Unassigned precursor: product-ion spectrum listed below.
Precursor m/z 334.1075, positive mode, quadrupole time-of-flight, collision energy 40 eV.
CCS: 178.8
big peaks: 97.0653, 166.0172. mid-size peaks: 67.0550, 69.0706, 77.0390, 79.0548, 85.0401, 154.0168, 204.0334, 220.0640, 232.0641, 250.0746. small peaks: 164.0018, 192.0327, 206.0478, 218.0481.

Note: [M+H]+ assumed; M = 334.1075 - 1.0073 = 333.1002 Da.
Elemental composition C15H16ClN5O2 (+2.9 ppm, RDBE 10), picked from 74 formulas within 10 ppm.
Major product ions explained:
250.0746 C12H13ClN3O+, loss of C3H4N2O
232.0641 C12H11ClN3+, loss of C3H6N2O2
220.0640 C11H11ClN3+, loss of C4H6N2O2
166.0172 C7H5ClN3+, loss of C8H12N2O2
154.0168 C6H5ClN3+, loss of C9H12N2O2
97.0653 C6H9O+, loss of C9H8ClN5O
79.0548 C6H7+, loss of C9H10ClN5O2
69.0706 C5H9+, loss of C10H8ClN5O2
67.0550 C5H7+, loss of C10H10ClN5O2
Our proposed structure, Cc1noc(C(Nc2ncc(C#N)cc2Cl)C2CCOCC2)n1, matches the formula C15H16ClN5O2.
